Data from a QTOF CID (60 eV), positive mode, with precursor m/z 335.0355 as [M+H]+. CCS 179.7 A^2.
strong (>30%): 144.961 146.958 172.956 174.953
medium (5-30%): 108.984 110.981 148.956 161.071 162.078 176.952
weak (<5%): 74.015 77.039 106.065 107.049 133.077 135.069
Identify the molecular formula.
C16H12Cl2N2O2
Proper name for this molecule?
2,4-dichloro-N-(2-methyl-3-oxo-2,3-dihydro-1H-isoindol-5-yl)benzamide
Output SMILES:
CN1Cc2ccc(NC(=O)c3ccc(Cl)cc3Cl)cc2C1=O
